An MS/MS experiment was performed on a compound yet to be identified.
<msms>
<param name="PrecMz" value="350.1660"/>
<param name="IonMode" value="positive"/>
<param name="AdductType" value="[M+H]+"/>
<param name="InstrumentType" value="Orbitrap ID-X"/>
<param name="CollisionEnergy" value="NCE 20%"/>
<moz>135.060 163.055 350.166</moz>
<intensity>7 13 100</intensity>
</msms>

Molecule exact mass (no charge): 349.1590
State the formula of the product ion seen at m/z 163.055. C10H8FO+
Name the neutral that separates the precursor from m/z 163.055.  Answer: C11H13N3
Q: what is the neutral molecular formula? C21H20FN3O
Enter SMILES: Cc1nc2ccccc2n1C1CN(C(=O)C2(c3ccc(F)cc3)CC2)C1
